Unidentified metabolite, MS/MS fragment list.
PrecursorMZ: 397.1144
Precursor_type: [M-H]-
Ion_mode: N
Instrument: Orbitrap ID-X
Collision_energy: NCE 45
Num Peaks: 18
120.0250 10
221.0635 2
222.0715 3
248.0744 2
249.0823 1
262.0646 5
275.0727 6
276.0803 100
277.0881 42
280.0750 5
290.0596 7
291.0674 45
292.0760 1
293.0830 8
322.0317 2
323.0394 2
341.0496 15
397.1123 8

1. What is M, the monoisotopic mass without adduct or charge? 398.1213
2. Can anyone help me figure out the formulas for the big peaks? 275.0727 C16H8FN4-, 120.0250 C7H3FN-
3. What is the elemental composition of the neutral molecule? C20H19FN4O2S
4. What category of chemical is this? Quinolines and derivatives / Aminoquinolines and derivatives
5. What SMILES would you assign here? CC(C)(C)S(=O)(=O)c1ccc2nccc(Nc3n[nH]c4ccc(F)cc34)c2c1
